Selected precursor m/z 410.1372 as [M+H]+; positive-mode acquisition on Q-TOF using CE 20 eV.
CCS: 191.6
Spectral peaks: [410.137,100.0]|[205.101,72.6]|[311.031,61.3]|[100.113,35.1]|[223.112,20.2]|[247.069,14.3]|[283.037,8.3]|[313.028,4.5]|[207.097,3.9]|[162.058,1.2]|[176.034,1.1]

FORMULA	C16H22F3N3O4S
SMILES	CC1CCN(S(=O)(=O)N(C)CC(=O)Nc2ccc(OC(F)(F)F)cc2)CC1
NAME	2-{methyl[(4-methylpiperidin-1-yl)sulfonyl]amino}-N-[4-(trifluoromethoxy)phenyl]acetamide
